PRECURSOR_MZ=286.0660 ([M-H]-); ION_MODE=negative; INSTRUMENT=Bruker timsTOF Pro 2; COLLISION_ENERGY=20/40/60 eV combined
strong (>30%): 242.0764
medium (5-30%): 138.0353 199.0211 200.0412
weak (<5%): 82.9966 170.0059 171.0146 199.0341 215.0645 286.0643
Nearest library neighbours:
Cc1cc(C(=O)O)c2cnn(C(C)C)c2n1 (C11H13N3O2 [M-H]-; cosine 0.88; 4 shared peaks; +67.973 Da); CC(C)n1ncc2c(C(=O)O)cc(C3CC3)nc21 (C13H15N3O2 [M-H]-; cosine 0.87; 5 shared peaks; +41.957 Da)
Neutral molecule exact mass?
287.0728
Empirical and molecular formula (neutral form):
C14H13N3O2S
Which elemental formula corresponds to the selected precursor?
C14H12N3O2S-
Identify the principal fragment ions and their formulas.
242.0764 C13H12N3S-
Structure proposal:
c1ccc(-c2cc(C(=O)O)c3cnn(C(C)C)c3n2)s1
